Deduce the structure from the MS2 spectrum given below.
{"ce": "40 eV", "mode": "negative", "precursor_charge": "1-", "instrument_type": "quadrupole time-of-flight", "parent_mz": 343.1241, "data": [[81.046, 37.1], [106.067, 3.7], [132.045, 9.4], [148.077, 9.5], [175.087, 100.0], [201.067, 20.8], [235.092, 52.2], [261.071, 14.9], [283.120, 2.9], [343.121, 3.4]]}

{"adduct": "[M-H]-", "formula": "C17H20N4O2S", "smiles": "Cc1ccc(C(=O)N2CCSCC2)cc1NC(=O)c1cnn(C)c1"}
